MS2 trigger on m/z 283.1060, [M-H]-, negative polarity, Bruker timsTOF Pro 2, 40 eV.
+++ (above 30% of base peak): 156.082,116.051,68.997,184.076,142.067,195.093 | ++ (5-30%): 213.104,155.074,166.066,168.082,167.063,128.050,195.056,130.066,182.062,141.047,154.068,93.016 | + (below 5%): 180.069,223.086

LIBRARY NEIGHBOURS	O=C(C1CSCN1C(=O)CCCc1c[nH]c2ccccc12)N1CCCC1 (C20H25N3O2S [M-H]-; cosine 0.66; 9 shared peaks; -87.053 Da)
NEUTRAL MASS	284.1136
FORMULA	C14H15F3N2O
RDBE	7
GROUPS	amide, benzene ring, indole, trifluoromethyl
SMILES	O=C(CCCc1c[nH]c2ccccc12)NCC(F)(F)F
